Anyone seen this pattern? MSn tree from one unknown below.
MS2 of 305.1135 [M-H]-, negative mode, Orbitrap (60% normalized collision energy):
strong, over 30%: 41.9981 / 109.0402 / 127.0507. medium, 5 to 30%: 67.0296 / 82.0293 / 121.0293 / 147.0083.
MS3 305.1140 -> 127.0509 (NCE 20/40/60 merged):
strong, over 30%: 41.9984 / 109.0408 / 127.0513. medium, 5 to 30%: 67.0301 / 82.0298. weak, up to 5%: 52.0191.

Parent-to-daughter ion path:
C15H17N2O5- -(C10H10O3)-> C5H7N2O2-
Formula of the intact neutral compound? C15H18N2O5
Write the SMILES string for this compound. C(=O)(Cc1ccc(OC)c(OC)c1)NC1CCC(=O)NC1=O
